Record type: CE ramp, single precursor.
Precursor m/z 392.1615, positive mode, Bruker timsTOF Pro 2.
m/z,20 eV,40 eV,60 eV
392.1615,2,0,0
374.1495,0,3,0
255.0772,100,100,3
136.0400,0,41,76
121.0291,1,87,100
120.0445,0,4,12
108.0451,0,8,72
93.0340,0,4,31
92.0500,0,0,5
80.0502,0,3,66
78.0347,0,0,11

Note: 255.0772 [C14H11N2O3+] is the top peak at low CE, replaced by 121.0291 [C7H5O2+] once the energy is high.
- Ion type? [M+H]+
- Assigned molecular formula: C22H21N3O4
- Molecular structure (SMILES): CCOc1ccc(NC(=O)c2ccc(NC(=O)c3ccn(C)c(=O)c3)cc2)cc1
